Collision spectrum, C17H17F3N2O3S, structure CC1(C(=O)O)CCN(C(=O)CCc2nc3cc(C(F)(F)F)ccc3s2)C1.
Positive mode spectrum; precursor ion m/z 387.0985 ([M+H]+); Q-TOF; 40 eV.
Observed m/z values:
216.0100	14
230.0253	37
258.0204	100
